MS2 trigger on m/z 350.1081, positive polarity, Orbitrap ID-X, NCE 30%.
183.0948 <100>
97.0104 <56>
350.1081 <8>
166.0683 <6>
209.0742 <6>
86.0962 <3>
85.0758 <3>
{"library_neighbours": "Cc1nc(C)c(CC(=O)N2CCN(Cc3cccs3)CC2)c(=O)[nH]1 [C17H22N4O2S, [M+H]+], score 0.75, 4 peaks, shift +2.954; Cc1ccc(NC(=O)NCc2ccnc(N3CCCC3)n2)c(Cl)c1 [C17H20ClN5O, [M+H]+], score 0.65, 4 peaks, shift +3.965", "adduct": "[M+H]+", "neutral_mass": "349.1016", "candidate_formulas": "C9H24ClN5O3S2 (-0.2 ppm), C17H20ClN3OS (-2.1 ppm), C14H15N5O6 (-4.0 ppm); 42 CHNOPSFCl formulas within 5 ppm", "formula": "C17H20ClN3OS", "precursor_ion": "C17H21ClN3OS+", "smiles": "O=C(NCc1ccc(Cl)cc1)NC1CCN(Cc2ccsc2)C1"}
